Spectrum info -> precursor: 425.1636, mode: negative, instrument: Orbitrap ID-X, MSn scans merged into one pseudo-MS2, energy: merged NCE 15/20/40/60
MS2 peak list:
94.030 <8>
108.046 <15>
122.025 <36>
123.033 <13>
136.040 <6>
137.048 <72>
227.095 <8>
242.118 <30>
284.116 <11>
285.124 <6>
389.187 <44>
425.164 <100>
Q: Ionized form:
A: [M+Cl]-
Q: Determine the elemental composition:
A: C24H26N2O3
Q: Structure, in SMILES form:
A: Cc1ccc(COc2cn(CC(=O)NCCc3ccccc3)c(C)cc2=O)cc1
